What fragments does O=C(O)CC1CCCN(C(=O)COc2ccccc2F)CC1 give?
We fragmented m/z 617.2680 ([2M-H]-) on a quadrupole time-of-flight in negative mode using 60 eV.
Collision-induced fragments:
DOMINANT: 111.025 [C6H4FO-] | INTERMEDIATE: 148.042 / 156.101 [C8H14NO2-] / 216.138 [C14H18NO-] / 216.143 | MINOR: 188.145 [C13H18N-]
Ion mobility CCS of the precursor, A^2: 238.7
